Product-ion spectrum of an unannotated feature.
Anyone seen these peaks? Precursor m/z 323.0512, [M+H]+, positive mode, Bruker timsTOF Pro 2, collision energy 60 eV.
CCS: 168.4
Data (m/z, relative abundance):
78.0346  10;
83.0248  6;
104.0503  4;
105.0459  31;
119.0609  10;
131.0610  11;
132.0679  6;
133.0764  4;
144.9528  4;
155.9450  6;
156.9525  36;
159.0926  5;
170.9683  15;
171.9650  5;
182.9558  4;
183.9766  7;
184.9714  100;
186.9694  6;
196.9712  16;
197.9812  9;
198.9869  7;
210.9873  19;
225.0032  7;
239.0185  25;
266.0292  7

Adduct [M+H]+ -> M = 323.0512 - 1.0073 = 322.0439 Da
Elemental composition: C13H15BrN4O, +3.1 ppm, RDBE 8.
Fragments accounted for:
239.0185 C10H12BrN2+, loss of C3H4N2O
210.9873 C8H8BrN2+, loss of C5H8N2O
196.9712 C7H6BrN2+, loss of C6H10N2O
184.9714 C6H6BrN2+, loss of C7H10N2O
156.9525 C5H4BrN+, loss of C8H12N3O
131.0610 C8H7N2+, loss of C5H9BrN2O
119.0609 C7H7N2+, loss of C6H9BrN2O
105.0459 C6H5N2+, loss of C7H11BrN2O
78.0346 C5H4N+, loss of C8H12BrN3O
Substructures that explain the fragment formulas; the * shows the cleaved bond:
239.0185 *C1CCN(c2cc(Br)ccn2)CC1
156.9525 *c1cc(Br)ccn1
78.0346 *c1ccnc(*)c1
The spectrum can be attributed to 4-bromo-2-[4-(3-methyl-1,2,4-oxadiazol-5-yl)piperidin-1-yl]pyridine, C13H15BrN4O, Cc1noc(C2CCN(c3cc(Br)ccn3)CC2)n1.
